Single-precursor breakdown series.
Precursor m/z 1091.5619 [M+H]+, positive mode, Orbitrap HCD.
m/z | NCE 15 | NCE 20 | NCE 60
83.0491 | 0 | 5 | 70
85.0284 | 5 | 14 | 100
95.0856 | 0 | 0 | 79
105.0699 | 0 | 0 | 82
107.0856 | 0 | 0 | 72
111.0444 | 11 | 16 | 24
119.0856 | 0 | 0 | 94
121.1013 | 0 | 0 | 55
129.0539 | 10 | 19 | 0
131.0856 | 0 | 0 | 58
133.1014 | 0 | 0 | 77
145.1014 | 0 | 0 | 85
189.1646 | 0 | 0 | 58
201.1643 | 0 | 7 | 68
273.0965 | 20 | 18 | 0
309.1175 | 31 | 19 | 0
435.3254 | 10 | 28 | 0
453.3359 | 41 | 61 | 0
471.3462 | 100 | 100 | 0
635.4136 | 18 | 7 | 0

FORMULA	C53H86O23
CLASS	Lipids and lipid-like molecules / Prenol lipids
NP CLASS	Terpenoids / Triterpenoids / Oleanane triterpenoids
NAME	Polygalasaponin F
SMILES	CC1OC(OC2C(OC(=O)C34CCC(C)(C)CC3C3=CCC5C6(C)CC(O)C(OC7OC(CO)C(O)C(O)C7O)C(C)(CO)C6CCC5(C)C3(C)CC4)OC(CO)C(O)C2O)C(O)C(O)C1OC1OCC(O)C(O)C1O
